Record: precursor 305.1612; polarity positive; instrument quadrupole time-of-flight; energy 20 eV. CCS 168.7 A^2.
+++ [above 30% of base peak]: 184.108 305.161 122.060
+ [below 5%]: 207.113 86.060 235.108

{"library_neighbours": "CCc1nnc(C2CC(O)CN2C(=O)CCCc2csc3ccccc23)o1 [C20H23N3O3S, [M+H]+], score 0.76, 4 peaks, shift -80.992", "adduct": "[M+H]+", "neutral_mass": "304.1535", "candidate_formulas": "C15H20N4O3 (+1.3 ppm), C10H23F3N4OS (-1.8 ppm), C10H21ClN8O (+4.1 ppm), C15H23ClF2N2 (+7.0 ppm), C12H24N4O3S (-9.8 ppm); 20 CHNOPSFCl formulas within 10 ppm", "formula": "C15H20N4O3", "fragments": "207.113 C11H15N2O2+; 184.108 C8H14N3O2+; 122.060 C7H8NO+", "smiles": "CCc1nnc(C2CN(Cc3nc(C)ccc3O)CCO2)o1"}
